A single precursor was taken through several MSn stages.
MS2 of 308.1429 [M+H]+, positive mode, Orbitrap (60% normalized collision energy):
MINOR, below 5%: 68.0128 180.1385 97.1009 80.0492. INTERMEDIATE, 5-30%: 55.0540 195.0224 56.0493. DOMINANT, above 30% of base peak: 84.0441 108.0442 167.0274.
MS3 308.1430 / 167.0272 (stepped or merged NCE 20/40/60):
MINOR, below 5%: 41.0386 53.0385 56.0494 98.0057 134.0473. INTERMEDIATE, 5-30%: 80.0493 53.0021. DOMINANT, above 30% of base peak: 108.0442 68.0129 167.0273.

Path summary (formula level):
C15H22N3O2S+, minus C8H15NO gives C7H7N2OS+
Q: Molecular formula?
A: C15H21N3O2S
Q: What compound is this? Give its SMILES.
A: O=C(CC1CSc2nccc(=O)n21)NC1CCCCCC1
